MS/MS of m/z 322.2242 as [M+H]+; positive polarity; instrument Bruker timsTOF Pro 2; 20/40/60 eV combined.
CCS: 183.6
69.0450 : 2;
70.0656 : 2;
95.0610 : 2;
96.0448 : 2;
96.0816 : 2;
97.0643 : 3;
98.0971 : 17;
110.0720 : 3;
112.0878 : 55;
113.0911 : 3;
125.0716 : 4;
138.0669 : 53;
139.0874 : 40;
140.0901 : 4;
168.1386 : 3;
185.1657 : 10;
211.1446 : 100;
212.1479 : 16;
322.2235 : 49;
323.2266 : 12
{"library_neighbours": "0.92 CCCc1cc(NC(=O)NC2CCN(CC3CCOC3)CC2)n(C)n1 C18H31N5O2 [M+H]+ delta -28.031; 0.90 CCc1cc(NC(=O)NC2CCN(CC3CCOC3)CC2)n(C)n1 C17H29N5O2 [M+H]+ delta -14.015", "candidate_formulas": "C16H27N5O2 (+1.4 ppm), C16H32FNO2S (+9.8 ppm), C11H25F2N9 (-9.9 ppm); 11 CHNOPSFCl formulas within 10 ppm", "formula": "C16H27N5O2", "smiles": "Cc1cc(NC(=O)NC2CCN(CC3CCOC3)CC2)n(C)n1"}
